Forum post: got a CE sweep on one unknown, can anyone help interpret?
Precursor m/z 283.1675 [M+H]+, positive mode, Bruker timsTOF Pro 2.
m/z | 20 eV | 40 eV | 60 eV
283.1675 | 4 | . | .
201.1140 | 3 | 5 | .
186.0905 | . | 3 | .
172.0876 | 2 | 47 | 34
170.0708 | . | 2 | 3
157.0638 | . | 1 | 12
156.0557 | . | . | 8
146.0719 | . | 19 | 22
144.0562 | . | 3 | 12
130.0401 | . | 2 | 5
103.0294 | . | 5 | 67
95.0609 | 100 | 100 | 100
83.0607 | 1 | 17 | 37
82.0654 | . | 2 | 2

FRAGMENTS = 172.0876 C10H10N3+; 157.0638 C9H7N3+; 146.0719 C8H8N3+; 144.0562 C8H6N3+; 103.0294 C6H3N2+; 95.0609 C5H7N2+; 83.0607 C4H7N2+
FORMULA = C15H18N6
SMILES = c1(N2CCN(Cc3cncn3C)CC2)ccc(C#N)cn1
NAME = 6-{4-[(1-methyl-1H-imidazol-5-yl)methyl]piperazin-1-yl}pyridine-3-carbonitrile
